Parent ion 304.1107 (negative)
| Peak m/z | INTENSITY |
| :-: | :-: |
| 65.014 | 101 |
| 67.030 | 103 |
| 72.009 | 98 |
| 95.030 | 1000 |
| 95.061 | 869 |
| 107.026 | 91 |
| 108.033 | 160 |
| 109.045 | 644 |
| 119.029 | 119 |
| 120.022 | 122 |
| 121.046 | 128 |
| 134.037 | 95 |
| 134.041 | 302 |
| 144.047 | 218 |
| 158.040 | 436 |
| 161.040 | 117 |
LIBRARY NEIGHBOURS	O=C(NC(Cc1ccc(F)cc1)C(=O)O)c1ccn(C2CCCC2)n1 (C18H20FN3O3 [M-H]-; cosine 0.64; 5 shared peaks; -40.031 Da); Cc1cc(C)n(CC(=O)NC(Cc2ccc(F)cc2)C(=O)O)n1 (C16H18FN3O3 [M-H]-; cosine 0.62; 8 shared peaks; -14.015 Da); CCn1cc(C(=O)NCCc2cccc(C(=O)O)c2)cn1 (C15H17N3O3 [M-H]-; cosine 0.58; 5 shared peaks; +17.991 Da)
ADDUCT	[M-H]-
CANDIDATE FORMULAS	C17H20ClNO2 (-0.9 ppm), C15H16FN3O3 (+1.3 ppm), C9H22Cl2FN5O (-1.9 ppm), C12H17F2N3O4 (-2.4 ppm); 41 CHNOPSFCl formulas within 10 ppm
FORMULA	C15H16FN3O3
PRECURSOR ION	C15H15FN3O3-
FRAGMENTS	134.041 C8H5FN-, 121.046 C8H6F-, 119.029 C8H4F-, 109.045 C7H6F-, 108.033 C5H4N2O-, 95.061 C5H7N2-, 95.030 C6H4F-, 67.030 C3H3N2-
SMILES	CCn1cc(C(=O)NC(Cc2ccc(F)cc2)C(=O)O)cn1
INSTRUMENT	Bruker timsTOF Pro 2
COLLISION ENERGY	60 eV
CCS	174.2
